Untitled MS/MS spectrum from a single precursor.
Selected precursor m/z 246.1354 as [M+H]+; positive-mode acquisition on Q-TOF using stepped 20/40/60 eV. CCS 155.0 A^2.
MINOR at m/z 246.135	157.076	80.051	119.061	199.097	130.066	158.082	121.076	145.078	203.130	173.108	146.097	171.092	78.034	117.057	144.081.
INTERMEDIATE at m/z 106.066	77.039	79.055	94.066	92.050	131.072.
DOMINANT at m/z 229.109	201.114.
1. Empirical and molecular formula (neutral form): C12H15N5O
2. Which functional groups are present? amide, aniline nitrogen, pyridine, pyrazole
3. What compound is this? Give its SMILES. Cc1ccc(CNc2[nH]nc(C)c2C(N)=O)nc1
